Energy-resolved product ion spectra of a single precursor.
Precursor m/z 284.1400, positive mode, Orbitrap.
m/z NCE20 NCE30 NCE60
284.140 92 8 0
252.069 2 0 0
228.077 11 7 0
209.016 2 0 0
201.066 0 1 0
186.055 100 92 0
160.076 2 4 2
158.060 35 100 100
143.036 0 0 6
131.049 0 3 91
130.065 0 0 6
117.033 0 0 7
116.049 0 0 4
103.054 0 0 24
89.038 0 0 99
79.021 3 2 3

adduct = [M+H]+
fragments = 228.077 C12H10N3O2+; 158.060 C10H8NO+
formula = C16H17N3O2
smiles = CC(C)Cc1noc(-c2cc3ccccc3c(=O)n2C)n1
